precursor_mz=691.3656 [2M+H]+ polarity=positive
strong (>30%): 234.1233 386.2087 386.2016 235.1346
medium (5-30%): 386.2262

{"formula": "C17H23N5O3", "smiles": "c1cc(CN(C)C(=O)C2CCC(=O)N(CC)C2c2cnn(C)c2)no1", "instrument": "Bruker timsTOF Pro 2", "collision_energy": "40 eV", "ccs": "258.3"}
